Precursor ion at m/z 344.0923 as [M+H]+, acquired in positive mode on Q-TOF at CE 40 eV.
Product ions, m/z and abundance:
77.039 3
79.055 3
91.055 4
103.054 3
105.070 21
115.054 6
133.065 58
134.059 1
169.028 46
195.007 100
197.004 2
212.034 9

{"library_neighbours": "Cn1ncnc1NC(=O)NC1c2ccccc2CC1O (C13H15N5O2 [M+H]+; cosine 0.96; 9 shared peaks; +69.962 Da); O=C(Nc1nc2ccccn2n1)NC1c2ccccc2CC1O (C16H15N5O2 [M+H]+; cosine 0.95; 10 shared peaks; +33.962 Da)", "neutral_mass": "343.0836", "candidate_formulas": "C12H23FNO3PS2 (+2.7 ppm), C16H14ClN5O2 (+4.1 ppm), C7H15F5N5O3P (+5.1 ppm), C14H15F6NS (+6.1 ppm), C13H15ClF5N3 (-7.1 ppm); 85 CHNOPSFCl formulas within 10 ppm", "formula": "C16H14ClN5O2", "diagnostic_ions": "91.055 = benzyl/tropylium, 77.039 = phenyl", "smiles": "O=C(Nc1nc2ccc(Cl)cn2n1)NC1c2ccccc2CC1O", "name": "1-{6-chloro-[1,2,4]triazolo[1,5-a]pyridin-2-yl}-3-[(1S,2R)-2-hydroxy-2,3-dihydro-1H-inden-1-yl]urea"}
